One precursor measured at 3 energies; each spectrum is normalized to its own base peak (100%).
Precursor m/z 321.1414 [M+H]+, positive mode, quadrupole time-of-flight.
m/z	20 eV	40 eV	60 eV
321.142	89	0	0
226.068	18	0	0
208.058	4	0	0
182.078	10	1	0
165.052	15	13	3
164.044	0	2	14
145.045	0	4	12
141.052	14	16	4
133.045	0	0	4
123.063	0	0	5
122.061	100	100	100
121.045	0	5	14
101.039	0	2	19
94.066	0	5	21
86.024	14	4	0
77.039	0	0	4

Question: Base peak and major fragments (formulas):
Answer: 226.068 C11H10F2NO2+, 165.052 C10H7F2+, 164.044 C10H6F2+, 141.052 C8H7F2+, 122.061 C7H8NO+, 121.045 C8H6F+, 101.039 C8H5+, 94.066 C6H8N+
Question: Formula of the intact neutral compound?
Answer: C17H18F2N2O2
Question: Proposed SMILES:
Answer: Cc1ccc(C(=O)N2CC(O)CC2c2cc(F)ccc2F)n1C
Question: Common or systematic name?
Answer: 5-(2,5-difluorophenyl)-1-(1,5-dimethyl-1H-pyrrole-2-carbonyl)pyrrolidin-3-ol
